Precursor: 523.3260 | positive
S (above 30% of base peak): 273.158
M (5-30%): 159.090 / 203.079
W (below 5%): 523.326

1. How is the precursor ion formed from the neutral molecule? [2M+Na]+
2. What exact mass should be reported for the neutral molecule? 250.1681
3. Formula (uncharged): C14H22N2O2
4. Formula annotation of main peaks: 273.158 C14H22N2NaO2+; 203.079 C9H12N2NaO2+; 159.090 C8H12N2Na+
5. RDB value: 5
6. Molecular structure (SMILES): Cc1nc(C(=O)OCC(C)(C)C)c2n1CCCC2
7. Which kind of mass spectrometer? Bruker timsTOF Pro 2
8. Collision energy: 20/40/60 eV combined
9. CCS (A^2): 245.4
